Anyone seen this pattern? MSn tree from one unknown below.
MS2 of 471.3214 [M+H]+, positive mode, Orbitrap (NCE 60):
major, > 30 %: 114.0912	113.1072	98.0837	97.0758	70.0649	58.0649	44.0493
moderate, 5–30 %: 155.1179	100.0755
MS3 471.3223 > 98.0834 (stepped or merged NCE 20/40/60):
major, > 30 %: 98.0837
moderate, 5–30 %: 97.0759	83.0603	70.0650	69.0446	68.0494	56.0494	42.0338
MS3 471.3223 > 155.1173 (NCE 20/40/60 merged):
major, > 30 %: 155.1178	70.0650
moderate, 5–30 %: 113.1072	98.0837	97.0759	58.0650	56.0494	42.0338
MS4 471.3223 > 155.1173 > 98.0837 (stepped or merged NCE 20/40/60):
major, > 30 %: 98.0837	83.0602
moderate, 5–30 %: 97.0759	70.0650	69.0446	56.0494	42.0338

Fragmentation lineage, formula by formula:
C28H43N2O4+ -(C23H33O4)-> C5H10N2+
C28H43N2O4+ -(C20H28O3)-> C8H15N2O+ -(C3H5O)-> C5H10N2+
FORMULA	C28H42N2O4
SMILES	c1(C)cc(C)cc(C)c1OCC(O)CN1CCN(CC(O)COc2c(C)cc(C)cc2C)CC1
NAME	1-{4-[2-hydroxy-3-(mesityloxy)propyl]-1-piperazinyl}-3-(mesityloxy)-2-propanol
